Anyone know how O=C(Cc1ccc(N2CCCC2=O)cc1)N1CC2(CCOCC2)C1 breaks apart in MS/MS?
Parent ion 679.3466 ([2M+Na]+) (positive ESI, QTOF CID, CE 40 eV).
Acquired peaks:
strong (>30%): 351.1684 [C19H24N2NaO3+]
weak (<5%): 270.1265
